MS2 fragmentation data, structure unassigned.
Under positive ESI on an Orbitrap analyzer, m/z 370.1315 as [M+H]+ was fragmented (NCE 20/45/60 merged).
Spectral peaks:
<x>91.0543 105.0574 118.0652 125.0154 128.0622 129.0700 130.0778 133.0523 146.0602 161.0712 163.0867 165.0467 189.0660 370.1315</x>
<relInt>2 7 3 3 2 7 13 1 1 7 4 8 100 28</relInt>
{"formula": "C20H20ClN3O2", "smiles": "O=C1NCCN1c1ccc(C(=O)N2CCCC2c2cccc(Cl)c2)cc1"}
